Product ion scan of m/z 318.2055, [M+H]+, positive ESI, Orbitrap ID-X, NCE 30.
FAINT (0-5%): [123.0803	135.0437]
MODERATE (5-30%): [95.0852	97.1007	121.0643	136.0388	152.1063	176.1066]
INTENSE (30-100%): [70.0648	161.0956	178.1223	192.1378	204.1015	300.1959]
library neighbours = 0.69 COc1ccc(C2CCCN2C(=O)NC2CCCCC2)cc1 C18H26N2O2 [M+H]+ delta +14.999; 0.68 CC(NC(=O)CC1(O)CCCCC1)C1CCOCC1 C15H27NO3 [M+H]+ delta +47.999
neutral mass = 317.1991
formula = C19H27NO3
fragments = 300.1959 C19H26NO2+, 204.1015 C12H14NO2+, 192.1378 C12H18NO+, 178.1223 C11H16NO+, 176.1066 C11H14NO+, 161.0956 C11H13O+, 121.0643 C8H9O+, 70.0648 C4H8N+
rdbe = 7
smiles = COc1ccccc1C1CCCN1C(=O)CC1(O)CCCCC1
